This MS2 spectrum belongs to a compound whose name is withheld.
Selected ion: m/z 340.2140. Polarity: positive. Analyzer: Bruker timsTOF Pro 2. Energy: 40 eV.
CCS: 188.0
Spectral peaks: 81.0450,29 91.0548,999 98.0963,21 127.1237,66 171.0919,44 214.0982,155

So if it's [M+H]+, the molecule itself is 340.2140 - 1.0073 = 339.2067 Da.
Accurate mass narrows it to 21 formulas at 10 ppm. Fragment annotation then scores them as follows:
C16H26FN5O2 -1.0 ppm, 85%
C19H25N5O +2.4 ppm, 100%
C17H30N3O2P -2.5 ppm, 85%
C18H30ClN3O -3.0 ppm, 85%
Most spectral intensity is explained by C19H25N5O; it sits at +2.4 ppm with RDBE 10.
Candidate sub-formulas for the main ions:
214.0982 C12H12N3O+, loss of C7H14N2
171.0919 C11H11N2+, loss of C8H15N3O
127.1237 C7H15N2+, loss of C12H11N3O
91.0548 C7H7+, loss of C12H19N5O; benzyl/tropylium
Fragment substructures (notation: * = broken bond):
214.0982 *C(=O)NCc1nccn1Cc1ccccc1
171.0919 *Cc1nccn1Cc1ccccc1
127.1237 *N1CCN(C2CC2)CC1
91.0548 *Cc1ccccc1
Identified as O=C(NCc1nccn1Cc1ccccc1)N1CCN(C2CC2)CC1 (molecular formula C19H25N5O).
